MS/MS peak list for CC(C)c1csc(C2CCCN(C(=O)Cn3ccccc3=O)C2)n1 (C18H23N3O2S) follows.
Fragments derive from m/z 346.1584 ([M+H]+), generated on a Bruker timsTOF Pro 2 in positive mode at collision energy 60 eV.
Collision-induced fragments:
ms2 <- data.frame(m_z = c(78.0346, 80.0502, 108.0449, 136.0399, 140.0533, 141.0612, 142.0689, 154.0691, 167.0766, 168.0842, 182.1003),
  int = c(14, 100, 65, 15, 9, 8, 6, 10, 5, 4, 27),
  label = c("C5H4N+", "C5H6N+", "C6H6NO+", "C7H6NO2+", "C7H10NS+", "C7H11NS+", "C7H12NS+", "C8H12NS+", "C9H13NS+", "C9H14NS+", "C10H16NS+"))
CCS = 173.9
